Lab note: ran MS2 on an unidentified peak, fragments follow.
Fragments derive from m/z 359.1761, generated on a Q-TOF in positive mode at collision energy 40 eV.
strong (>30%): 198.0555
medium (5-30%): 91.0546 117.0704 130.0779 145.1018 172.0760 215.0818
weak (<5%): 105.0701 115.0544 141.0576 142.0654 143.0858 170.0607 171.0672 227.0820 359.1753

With [M+H]+ as the ion type, we get M = 359.1761 - 1.0073 = 358.1688.
Formula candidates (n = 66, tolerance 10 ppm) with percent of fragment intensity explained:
C15H24ClFN6O +1.1 ppm, 93%
C20H23FN2O3 -1.2 ppm, 99%
C14H24FN6O2P +1.6 ppm, 92%
C23H22N2O2 +1.9 ppm, 99%
C13H23FN8OS -3.2 ppm, 92%
Parsimony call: C23H22N2O2 (+1.9 ppm, RDBE 14) beats C20H23FN2O3, which covers the fragments equally but needs more heteroatom kinds.
Product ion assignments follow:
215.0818 C12H11N2O2+, loss of C11H12
198.0555 C12H8NO2+, loss of C11H15N
172.0760 C11H10NO+, loss of C12H13NO
145.1018 C11H13+, loss of C12H10N2O2
130.0779 C10H10+, loss of C13H13N2O2
117.0704 C9H9+, loss of C14H14N2O2
91.0546 C7H7+, loss of C16H16N2O2; benzyl/tropylium
Which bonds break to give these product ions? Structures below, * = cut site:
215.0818 *N(*)C(=O)c1ccc(Oc2cccnc2)cc1
198.0555 *C(=O)c1ccc(Oc2cccnc2)cc1
172.0760 *c1ccc(Oc2cccnc2)cc1
145.1018 *CC(C)(C*)Cc1ccccc1
Pretty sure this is CC1(Cc2ccccc2)CN(C(=O)c2ccc(Oc3cccnc3)cc2)C1 - formula checks out as C23H22N2O2.
